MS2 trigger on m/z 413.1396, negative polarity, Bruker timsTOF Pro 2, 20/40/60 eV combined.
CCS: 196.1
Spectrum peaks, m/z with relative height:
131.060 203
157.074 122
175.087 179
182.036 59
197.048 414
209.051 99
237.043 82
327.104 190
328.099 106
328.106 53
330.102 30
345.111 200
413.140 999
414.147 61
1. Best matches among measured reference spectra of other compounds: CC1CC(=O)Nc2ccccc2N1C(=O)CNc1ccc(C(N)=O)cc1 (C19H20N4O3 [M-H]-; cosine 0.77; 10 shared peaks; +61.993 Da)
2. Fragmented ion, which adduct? [M-H]-
3. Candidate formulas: C21H23ClN4O3 (+2.4 ppm), C17H31ClO7S (-2.5 ppm), C16H28F6OS2 (-4.1 ppm), C14H19F5N6O3 (+7.2 ppm), C19H22ClF3N4O (+8.3 ppm); 175 CHNOPSFCl formulas within 10 ppm
4. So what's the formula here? C21H23ClN4O3
5. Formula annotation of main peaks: 345.111 C17H18ClN4O2-, 327.104 C17H16ClN4O-, 197.048 C9H10ClN2O-, 175.087 C10H11N2O-, 131.060 C8H7N2-
6. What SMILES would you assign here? CCNC(=O)c1ccc(Cl)cc1NCC(=O)N1c2ccccc2NC(=O)CC1C
